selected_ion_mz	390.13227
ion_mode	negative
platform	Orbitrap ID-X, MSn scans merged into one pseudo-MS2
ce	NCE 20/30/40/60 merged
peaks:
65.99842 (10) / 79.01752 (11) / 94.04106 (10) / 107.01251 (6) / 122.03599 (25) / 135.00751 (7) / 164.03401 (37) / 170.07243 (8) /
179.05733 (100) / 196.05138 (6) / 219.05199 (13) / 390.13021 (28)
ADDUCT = [M-H]-
CANDIDATE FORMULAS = C12H22F4N5O3P (-0.2 ppm), C19H17N7O3 (+0.7 ppm), C14H26ClF3N3O2P (-2.0 ppm), C15H26Cl2F3N3O (-2.4 ppm); 56 CHNOPSFCl formulas within 5 ppm
FORMULA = C19H17N7O3
SMILES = n1cn(CC(=O)Nc2ccc(-c3ccccc3)nn2)c2c(=O)n(C)c(=O)n(C)c12
